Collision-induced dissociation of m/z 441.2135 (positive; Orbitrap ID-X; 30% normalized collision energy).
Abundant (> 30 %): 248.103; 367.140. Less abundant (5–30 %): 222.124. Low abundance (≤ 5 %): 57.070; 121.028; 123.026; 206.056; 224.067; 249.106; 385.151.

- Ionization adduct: [M+H]+
- Possible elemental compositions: C23H28N4O5 (+0.6 ppm), C13H26F2N10O5 (+1.5 ppm), C16H31ClF2N8S (+3.0 ppm), C13H26F6N8O2 (-4.7 ppm); 74 CHNOPSFCl formulas within 5 ppm
- Give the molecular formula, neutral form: C23H28N4O5
- Structural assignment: CCCCOC(=O)c1ccc(NC(=O)c2cc3c(=O)n(C)c(=O)n(C)c3n2CCC)cc1
